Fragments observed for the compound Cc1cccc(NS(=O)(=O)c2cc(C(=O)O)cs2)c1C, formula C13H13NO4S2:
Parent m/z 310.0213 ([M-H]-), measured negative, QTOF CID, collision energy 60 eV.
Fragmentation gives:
strong (>30%): 120.082
medium (5-30%): 82.996 80.980
CCS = 167.3
